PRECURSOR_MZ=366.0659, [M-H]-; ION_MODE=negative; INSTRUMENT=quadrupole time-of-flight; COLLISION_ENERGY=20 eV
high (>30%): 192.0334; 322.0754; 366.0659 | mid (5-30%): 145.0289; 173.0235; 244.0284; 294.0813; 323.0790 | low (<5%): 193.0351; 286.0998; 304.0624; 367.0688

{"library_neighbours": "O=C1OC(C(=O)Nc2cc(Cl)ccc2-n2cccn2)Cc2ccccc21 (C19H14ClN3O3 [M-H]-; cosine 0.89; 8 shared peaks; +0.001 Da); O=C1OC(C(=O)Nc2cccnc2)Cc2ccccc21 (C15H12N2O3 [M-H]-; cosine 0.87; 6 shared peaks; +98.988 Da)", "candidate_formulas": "C9H14F5N5O3S (-1.6 ppm), C19H14ClN3O3 (+2.2 ppm), C17H11ClFN7 (-4.6 ppm), C12H17NO12 (-5.2 ppm); 136 CHNOPSFCl formulas within 10 ppm", "formula": "C19H14ClN3O3", "fragments": "322.0754 C18H13ClN3O-, 294.0813 C17H13ClN3-, 192.0334 C9H7ClN3-, 173.0235 C10H5O3-, 145.0289 C9H5O2-", "smiles": "O=C1OC(C(=O)Nc2ccc(Cl)cc2-n2cccn2)Cc2ccccc21"}
